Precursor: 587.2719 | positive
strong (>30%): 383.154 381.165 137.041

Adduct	[2M+H]+
Formula	C13H19N5OS
Name	1-[(1,3-dimethyl-1H-pyrazol-5-yl)methyl]-3-[5-(propan-2-yl)-1,3-thiazol-2-yl]urea
Smiles	Cc1cc(CNC(=O)Nc2ncc(C(C)C)s2)n(C)n1
Instrument	Bruker timsTOF Pro 2
Collision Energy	20/40/60 eV combined
Ccs	228.3
